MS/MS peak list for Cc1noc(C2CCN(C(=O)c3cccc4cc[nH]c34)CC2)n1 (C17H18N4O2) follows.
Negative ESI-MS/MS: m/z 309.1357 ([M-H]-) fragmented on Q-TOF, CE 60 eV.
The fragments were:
low, up to 5%: 121.040, 122.047, 166.097
mid, 5 to 30%: 115.042, 150.066, 159.055
high, over 30%: 114.034, 116.050, 141.046
